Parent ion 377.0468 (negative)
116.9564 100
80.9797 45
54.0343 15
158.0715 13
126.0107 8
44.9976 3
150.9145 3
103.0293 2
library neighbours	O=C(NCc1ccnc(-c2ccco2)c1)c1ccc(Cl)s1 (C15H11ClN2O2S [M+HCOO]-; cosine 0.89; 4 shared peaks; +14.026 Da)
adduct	[M+HCOO]-
formula	C15H13ClN4OS
precursor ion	C16H14ClN4O3S-
smiles	Cn1nc(-c2ccncc2)cc1CNC(=O)c1ccc(Cl)s1
instrument	Orbitrap ID-X
collision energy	NCE 60%
